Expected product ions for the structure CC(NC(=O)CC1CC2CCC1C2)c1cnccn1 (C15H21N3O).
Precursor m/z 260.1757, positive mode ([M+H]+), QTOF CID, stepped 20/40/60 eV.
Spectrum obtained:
65.038  3 C5H5+ | 67.054  27 C5H7+ | 79.029  6 C4H3N2+ | 80.050  3 C5H6N+ | 81.045  2 C4H5N2+ | 81.070  6 C6H9+ | 95.086  17 C7H11+ | 107.061  87 C6H7N2+ | 109.102  53 C8H13+ | 124.087  100 C6H10N3+ | 137.096  9 C9H13O+ | 260.176  27 C15H22N3O+
CCS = 164.8
